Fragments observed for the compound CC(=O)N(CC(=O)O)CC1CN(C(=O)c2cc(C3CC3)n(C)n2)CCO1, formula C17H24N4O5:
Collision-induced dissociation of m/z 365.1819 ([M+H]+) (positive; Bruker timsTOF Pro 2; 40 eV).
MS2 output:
80.050:2.8 "C5H6N+" | 112.076:2.4 "C6H10NO+" | 114.055:6.2 "C5H8NO2+" | 149.072:100.0 "C8H9N2O+" | 155.082:4.1 "C7H11N2O2+" | 167.082:2.8 "C8H11N2O2+" | 192.114:3.3 "C10H14N3O+" | 193.098:4.8 "C10H13N2O2+" | 210.125:2.8 "C10H16N3O2+" | 234.124:12.7 "C12H16N3O2+" | 277.167:4.3 "C14H21N4O2+" | 323.172:7.1 "C15H23N4O4+"
Ion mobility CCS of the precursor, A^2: 180.8
